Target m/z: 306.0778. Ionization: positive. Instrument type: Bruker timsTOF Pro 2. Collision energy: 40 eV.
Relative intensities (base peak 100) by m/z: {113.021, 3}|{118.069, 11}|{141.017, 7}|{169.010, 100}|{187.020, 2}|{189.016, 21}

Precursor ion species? [M+H]+
Formula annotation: C13H14F3NO2S
What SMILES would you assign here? O=C(c1cccc(C(F)(F)F)c1O)N1CCCSCC1
